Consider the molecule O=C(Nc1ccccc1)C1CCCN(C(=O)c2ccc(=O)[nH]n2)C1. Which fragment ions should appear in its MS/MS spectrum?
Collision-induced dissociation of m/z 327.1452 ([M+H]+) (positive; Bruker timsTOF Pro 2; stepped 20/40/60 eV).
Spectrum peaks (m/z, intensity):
#m/z,Abundance,Ion
67.029,4,C3H3N2+
69.070,2,C5H9+
84.081,12,C5H10N+
94.065,4,C6H8N+
95.024,22,C4H3N2O+
112.076,71,C6H10NO+
123.019,54,C5H3N2O2+
187.123,6,C12H15N2+
190.097,2,C10H12N3O+
198.068,2,C11H8N3O+
206.093,7,C10H12N3O2+
234.088,100,C11H12N3O3+
309.135,2,C17H17N4O2+
327.145,19,C17H19N4O3+
